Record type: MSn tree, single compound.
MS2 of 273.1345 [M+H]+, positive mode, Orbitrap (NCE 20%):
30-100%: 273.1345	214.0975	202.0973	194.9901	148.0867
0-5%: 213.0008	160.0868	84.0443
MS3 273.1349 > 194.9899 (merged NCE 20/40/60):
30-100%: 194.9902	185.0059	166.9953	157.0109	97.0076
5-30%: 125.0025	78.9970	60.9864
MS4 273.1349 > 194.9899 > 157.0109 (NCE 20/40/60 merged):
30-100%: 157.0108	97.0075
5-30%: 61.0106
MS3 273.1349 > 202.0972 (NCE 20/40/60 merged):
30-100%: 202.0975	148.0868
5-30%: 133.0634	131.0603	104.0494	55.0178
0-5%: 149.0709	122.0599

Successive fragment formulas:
C14H17N4O2+ -(C3H5NO)-> C11H12N3O+
{"formula": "C14H16N4O2", "smiles": "CCc1cccnc1-c1noc(C2CN(C(C)=O)C2)n1"}
